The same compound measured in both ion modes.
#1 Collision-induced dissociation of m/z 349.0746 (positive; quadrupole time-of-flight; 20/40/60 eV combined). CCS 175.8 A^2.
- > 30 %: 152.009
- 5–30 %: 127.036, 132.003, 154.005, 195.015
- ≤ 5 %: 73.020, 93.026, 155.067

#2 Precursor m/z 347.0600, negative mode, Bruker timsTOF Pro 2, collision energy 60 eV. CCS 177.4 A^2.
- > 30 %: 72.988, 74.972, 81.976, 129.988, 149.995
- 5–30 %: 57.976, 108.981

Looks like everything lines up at 348.0673 from 349.0746 as [M+H]+; 348.0673 from 347.0600 as [M-H]- neutral.
1. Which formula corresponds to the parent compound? C13H12F4N4OS
2. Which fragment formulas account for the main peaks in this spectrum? from the [M-H]- precursor, 149.995 C3H2F2N3S-; 129.988 C3HFN3S-
3. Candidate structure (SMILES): CCC(NC(=O)Nc1nnc(C(F)F)s1)c1cc(F)ccc1F
4. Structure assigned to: 3-[5-(difluoromethyl)-1,3,4-thiadiazol-2-yl]-1-[1-(2,5-difluorophenyl)propyl]urea
